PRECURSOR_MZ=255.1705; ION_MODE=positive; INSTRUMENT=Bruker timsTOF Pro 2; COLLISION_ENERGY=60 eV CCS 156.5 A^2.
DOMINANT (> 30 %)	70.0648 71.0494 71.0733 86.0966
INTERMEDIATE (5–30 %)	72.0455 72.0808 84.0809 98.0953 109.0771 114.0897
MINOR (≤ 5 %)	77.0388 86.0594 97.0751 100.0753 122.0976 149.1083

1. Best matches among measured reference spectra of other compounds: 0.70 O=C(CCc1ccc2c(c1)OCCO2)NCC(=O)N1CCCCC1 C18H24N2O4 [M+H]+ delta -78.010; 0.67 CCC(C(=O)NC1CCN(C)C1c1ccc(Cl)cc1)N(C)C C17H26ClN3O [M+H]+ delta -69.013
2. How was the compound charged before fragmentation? [M+H]+
3. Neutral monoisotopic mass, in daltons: 254.1630
4. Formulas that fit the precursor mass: C13H22N2O3 (+0.7 ppm), C8H23ClN6O (+4.1 ppm), C7H23N6O2P (+4.8 ppm), C11H19FN6 (-9.0 ppm), C13H22F4 (-10.0 ppm); 8 CHNOPSFCl formulas within 10 ppm
5. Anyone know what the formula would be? C13H22N2O3
6. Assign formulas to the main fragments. 86.0966 C5H12N+, 72.0808 C4H10N+, 71.0733 C4H9N+, 71.0494 C4H7O+, 70.0648 C4H8N+
7. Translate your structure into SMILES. CC1C(C)N(C(=O)C2CCCO2)C(C)C(=O)N1C
8. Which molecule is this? 1,3,5,6-tetramethyl-4-[(2R)-oxolane-2-carbonyl]piperazin-2-one
